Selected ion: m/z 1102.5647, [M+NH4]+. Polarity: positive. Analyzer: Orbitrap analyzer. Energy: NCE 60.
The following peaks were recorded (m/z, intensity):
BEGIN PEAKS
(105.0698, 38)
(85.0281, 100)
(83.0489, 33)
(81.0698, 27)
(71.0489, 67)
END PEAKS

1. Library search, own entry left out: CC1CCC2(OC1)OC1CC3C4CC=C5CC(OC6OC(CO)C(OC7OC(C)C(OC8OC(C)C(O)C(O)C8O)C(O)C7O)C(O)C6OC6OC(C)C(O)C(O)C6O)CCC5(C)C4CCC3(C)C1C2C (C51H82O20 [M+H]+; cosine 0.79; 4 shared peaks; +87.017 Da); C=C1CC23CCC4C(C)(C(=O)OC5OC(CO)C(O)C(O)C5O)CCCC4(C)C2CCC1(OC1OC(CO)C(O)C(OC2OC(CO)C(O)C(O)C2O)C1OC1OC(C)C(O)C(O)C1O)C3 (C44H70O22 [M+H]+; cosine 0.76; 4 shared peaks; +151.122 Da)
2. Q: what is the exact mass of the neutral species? 1084.5302
3. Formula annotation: C50H84O25
4. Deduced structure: O1C(C)C(O)C(OC2OC(COC3OC(C)C(O)C(O)C3O)C(O)C(O)C2O)C(O)C1OCC(C)=CCCC(C)=CCCC(C)=CCCC(C)(C=C)OC1OC(CO)C(O)C(O)C1OC1OC(CO)C(O)C(O)C1O
5. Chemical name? Capsianoside ii
6. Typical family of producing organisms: Solanaceae
